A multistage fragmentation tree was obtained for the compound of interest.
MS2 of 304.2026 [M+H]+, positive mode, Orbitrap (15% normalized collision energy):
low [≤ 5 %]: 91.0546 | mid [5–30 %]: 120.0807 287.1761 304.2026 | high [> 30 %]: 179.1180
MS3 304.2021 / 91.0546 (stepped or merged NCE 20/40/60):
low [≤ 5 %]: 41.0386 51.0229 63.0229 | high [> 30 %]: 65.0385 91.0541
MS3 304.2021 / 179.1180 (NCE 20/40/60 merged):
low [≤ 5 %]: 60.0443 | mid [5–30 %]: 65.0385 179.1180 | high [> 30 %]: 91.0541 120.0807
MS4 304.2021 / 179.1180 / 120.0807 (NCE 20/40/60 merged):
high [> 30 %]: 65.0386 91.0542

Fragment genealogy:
C17H26N3O2+, minus C10H19N3O2 gives C7H7+
C17H26N3O2+, minus C7H11NO gives C10H15N2O+, minus C2H5NO gives C8H10N+
FORMULA: C17H25N3O2
SMILES: NC(=O)CCN(Cc1ccccc1)C(=O)NC1CCCCC1
